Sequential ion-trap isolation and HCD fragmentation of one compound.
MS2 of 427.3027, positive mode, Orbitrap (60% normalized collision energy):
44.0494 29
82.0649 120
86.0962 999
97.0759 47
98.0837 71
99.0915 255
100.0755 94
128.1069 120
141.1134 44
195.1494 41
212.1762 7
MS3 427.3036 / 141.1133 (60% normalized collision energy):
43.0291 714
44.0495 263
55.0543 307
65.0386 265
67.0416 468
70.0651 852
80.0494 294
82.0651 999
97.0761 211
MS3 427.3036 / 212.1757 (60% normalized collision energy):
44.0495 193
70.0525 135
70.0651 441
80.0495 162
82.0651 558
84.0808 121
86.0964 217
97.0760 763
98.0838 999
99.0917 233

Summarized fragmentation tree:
C20H39N6O4+, minus C14H26N2O4 gives C6H13N4+
C20H39N6O4+, minus C9H17N3O3 gives C11H22N3O+
ADDUCT	[M+H]+
FORMULA	C20H38N6O4
CLASS	Organic acids and derivatives > Carboxylic acids and derivatives > Amino acids, peptides, and analogues
SMILES	C(C)(C)CC(NC(C)=O)C(=O)NC(CC(C)C)C(=O)NC(C=O)CCCN=C(N)N
NAME	Leupeptin
